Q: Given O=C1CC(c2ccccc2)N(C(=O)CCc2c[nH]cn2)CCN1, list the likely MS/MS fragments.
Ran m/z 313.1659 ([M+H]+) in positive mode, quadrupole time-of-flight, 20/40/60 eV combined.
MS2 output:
peak_list = [(77.039,3,"C6H5+"),(81.045,67,"C4H5N2+"),(95.061,31,"C5H7N2+"),(103.055,13,"C8H7+"),(122.072,5,"C6H8N3+"),(123.056,100,"C6H7N2O+"),(131.050,14,"C9H7O+"),(165.114,11,"C8H13N4+"),(173.108,2,"C11H13N2+"),(174.092,24,"C11H12NO+"),(191.118,17,"C11H15N2O+"),(209.104,8,"C9H13N4O2+"),(295.156,2,"C17H19N4O+"),(313.166,78,"C17H21N4O2+")]
